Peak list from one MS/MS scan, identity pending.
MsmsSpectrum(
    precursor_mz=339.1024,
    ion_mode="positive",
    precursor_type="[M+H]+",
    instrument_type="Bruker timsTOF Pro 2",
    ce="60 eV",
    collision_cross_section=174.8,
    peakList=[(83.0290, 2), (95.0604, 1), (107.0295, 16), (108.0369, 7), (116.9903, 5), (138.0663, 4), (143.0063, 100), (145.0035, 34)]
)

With [M+H]+ as the ion type, we get M = 339.1024 - 1.0073 = 338.0951.
Note: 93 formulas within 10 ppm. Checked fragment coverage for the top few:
C8H16ClFN10S -0.4 ppm, 100%
C15H16ClFN4O2 +1.6 ppm, 100%
C14H16FN4O3P +2.1 ppm, 100%
C10H17Cl2FN8 +4.1 ppm, 100%
Although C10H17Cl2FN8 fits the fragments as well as C15H16ClFN4O2 does, the formula is C15H16ClFN4O2 (+1.6 ppm, RDBE 9).
Product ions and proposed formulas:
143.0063 C7H5ClF+, loss of C8H12N4O2
138.0663 C6H8N3O+, loss of C9H9ClFNO
108.0369 C7H5F+, loss of C8H12ClN4O2
107.0295 C7H4F+, loss of C8H13ClN4O2
Suggested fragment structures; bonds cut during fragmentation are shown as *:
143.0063 *Cc1ccc(F)c(Cl)c1
138.0663 *C1CCc2n[nH]c(=O)n2C1
108.0369 *Cc1ccc(F)c(*)c1
107.0295 *Cc1ccc(F)c(*)c1
All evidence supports C15H16ClFN4O2 with the connectivity CN(Cc1ccc(F)c(Cl)c1)C(=O)C1CCc2n[nH]c(=O)n2C1.
